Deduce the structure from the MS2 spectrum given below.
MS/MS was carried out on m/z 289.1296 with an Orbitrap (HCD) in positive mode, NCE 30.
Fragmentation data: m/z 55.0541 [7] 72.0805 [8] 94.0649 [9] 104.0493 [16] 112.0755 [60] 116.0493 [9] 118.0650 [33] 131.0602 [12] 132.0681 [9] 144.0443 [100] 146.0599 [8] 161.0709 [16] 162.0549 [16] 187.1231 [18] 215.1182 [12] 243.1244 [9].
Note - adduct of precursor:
[M+H]+
Formula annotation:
C14H16N4O3
Inferred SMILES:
CC(C)C(NC(=O)c1cn(-c2ccccc2)nn1)C(=O)O
